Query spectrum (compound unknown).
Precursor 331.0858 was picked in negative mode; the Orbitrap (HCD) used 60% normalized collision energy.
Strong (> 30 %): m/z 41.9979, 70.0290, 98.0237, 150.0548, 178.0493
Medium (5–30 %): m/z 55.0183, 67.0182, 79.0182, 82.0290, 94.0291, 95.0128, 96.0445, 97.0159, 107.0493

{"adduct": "[M-H]-", "formula": "C17H17ClN2O3", "groups": "amide; lactam; benzene ring; furan; aryl chloride", "smiles": "Cc1ccc(N2CC(C(=O)NCc3ccco3)CC2=O)cc1Cl"}
